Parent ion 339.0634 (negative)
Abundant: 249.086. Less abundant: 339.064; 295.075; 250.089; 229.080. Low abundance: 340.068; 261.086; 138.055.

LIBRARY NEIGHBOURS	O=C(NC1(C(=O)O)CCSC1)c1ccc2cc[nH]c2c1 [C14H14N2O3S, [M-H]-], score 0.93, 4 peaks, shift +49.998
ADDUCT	[M-H]-
FORMULA	C12H15F3N2O4S
SMILES	O=C(NC1(C(=O)O)CCSC1)C1CC(=O)N(CC(F)(F)F)C1
INSTRUMENT	Bruker timsTOF Pro 2
COLLISION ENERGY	20 eV
CCS	174.5
